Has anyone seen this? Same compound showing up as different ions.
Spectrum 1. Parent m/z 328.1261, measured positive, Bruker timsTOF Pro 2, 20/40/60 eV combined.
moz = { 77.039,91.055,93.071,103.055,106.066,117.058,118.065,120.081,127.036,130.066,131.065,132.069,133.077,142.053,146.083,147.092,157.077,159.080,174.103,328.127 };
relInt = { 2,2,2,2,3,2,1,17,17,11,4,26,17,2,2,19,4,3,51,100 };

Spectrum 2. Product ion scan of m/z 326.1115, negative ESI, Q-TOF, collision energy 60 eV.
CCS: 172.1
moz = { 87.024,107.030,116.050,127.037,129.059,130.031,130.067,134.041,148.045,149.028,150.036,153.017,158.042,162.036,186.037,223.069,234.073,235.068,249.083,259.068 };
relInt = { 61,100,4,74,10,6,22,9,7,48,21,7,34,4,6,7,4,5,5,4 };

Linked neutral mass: 327.1188 from 328.1261 as [M+H]+; 327.1188 from 326.1115 as [M-H]-
FORMULA	C18H15F2N3O
FRAGMENTS	from the [M+H]+ precursor, 127.036 C7H5F2+
SMILES	Cc1ccccc1-n1nccc1NC(=O)Cc1ccc(F)cc1F
NAME	2-(2,4-difluorophenyl)-N-[1-(2-methylphenyl)-1H-pyrazol-5-yl]acetamide
